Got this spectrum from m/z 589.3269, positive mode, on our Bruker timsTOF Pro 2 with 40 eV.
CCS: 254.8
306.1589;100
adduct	[2M+Na]+
neutral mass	283.1685
formula	C17H21N3O
rdbe	9
